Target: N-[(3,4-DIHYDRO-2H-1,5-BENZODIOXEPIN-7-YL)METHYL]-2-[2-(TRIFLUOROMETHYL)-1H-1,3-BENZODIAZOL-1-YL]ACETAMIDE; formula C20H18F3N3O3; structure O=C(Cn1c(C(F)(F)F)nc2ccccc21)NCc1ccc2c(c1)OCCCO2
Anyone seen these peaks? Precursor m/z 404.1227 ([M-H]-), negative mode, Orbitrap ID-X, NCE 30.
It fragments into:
large:
68.995 / 185.033
medium:
217.060 / 199.049 / 334.121 / 147.056 / 404.125
small:
176.072 / 61.988
